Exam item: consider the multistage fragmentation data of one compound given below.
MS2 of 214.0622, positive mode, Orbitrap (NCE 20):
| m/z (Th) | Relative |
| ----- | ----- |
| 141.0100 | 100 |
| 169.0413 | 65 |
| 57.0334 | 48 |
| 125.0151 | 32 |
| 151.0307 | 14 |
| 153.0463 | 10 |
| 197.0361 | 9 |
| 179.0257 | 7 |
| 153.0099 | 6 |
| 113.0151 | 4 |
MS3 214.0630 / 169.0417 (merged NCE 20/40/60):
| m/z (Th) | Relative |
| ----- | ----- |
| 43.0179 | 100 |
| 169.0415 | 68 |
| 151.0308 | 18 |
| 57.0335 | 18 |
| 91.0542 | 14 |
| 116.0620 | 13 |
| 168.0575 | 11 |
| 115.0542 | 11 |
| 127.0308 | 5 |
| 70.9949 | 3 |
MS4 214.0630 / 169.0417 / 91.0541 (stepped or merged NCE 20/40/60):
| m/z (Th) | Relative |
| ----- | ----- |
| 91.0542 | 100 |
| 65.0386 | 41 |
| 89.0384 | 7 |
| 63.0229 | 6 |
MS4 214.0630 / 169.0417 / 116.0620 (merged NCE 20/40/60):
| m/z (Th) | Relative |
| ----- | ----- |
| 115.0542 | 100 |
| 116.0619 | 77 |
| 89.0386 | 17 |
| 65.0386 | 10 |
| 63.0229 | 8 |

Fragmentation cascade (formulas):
C10H13ClNO2+, minus CH3NO gives C9H10ClO+, minus ClH2O gives C9H8+
ADDUCT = [M+H]+
FORMULA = C10H12ClNO2
SMILES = CCC(N)(C(=O)O)c1cccc(Cl)c1
NAME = 2-amino-2-(3-chlorophenyl)butanoic acid
